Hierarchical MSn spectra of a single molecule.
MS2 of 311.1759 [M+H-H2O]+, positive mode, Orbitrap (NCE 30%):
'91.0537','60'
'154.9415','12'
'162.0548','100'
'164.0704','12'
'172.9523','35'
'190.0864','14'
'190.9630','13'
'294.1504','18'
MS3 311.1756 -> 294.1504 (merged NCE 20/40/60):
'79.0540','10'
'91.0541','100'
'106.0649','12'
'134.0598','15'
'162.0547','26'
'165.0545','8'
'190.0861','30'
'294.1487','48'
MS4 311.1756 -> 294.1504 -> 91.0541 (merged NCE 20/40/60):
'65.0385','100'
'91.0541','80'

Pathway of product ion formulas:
C19H23N2O2+ -(H3N)-> C19H20NO2+ -(C12H13NO2)-> C7H7+
Q: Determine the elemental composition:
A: C19H24N2O3
Q: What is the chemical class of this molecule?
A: Benzene and substituted derivatives / Benzoic acids and derivatives
Q: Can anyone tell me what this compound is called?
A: labetalol
Q: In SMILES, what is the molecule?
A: CC(CCc1ccccc1)NCC(O)c1ccc(O)c(C(N)=O)c1
